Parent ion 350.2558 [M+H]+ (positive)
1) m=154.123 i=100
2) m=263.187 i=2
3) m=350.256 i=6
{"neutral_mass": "349.2478", "formula": "C18H31N5O2", "smiles": "CN(C)CCn1ccc(NC(=O)CC2(N3CCOCC3)CCCC2)n1", "instrument": "Bruker timsTOF Pro 2", "collision_energy": "20 eV", "ccs": "186.9"}
